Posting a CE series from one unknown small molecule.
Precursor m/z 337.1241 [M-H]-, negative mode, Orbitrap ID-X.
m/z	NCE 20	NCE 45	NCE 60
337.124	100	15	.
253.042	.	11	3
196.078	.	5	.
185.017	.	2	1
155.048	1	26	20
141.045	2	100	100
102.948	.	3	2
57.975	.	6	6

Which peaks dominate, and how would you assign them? 253.042 C12H7N5S-. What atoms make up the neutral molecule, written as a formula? C17H18N6S. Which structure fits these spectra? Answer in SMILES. c1ccc2[nH]c(-c3nn4c(CN5CCCCC5)nnc4s3)cc2c1.
